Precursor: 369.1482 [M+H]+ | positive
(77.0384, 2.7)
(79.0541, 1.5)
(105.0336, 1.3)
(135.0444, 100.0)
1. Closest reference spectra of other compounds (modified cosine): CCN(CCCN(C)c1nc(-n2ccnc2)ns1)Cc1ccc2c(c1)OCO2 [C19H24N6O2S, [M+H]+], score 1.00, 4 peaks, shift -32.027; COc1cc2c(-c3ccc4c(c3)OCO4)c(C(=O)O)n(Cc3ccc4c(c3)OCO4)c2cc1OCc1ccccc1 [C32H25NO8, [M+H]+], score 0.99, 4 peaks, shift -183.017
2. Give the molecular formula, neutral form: C17H24N2O5S
3. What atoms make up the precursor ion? C17H25N2O5S+
4. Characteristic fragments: 135.0444 = methylenedioxybenzyl or methoxybenzoyl, 77.0384 = phenyl
5. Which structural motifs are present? amide, sulfone, tertiary amine, benzene ring
6. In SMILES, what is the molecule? CCN(CC(=O)NC1(C)CCS(=O)(=O)C1)Cc1ccc2c(c1)OCO2
7. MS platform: Bruker timsTOF Pro 2
8. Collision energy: 40 eV
9. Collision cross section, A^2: 183.8
